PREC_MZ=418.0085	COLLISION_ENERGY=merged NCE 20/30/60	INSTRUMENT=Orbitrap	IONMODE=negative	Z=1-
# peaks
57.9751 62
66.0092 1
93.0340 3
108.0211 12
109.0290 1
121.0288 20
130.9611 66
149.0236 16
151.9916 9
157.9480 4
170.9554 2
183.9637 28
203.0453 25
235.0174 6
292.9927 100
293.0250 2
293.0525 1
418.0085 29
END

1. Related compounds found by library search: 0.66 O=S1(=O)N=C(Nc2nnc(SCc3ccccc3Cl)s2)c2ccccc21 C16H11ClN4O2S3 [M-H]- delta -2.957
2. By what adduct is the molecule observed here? [M-H]-
3. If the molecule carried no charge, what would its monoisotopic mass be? 419.0165
4. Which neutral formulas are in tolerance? C18H14ClN3O3S2 (-1.8 ppm), C13H14ClF3NO7P (+2.2 ppm), C11H10F5N5O3S2 (+3.0 ppm), C11H5F4N9O3S (-3.4 ppm), C22H5F4N3S (+4.2 ppm); 131 CHNOPSFCl formulas within 5 ppm
5. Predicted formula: C18H14ClN3O3S2
6. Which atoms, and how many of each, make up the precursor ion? C18H13ClN3O3S2-
7. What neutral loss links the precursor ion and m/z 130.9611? C16H12ClO3
8. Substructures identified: amide, thioether, benzene ring, aryl chloride
9. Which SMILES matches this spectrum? O=C(Nc1nnc(SCc2ccccc2Cl)s1)C1COc2ccccc2O1
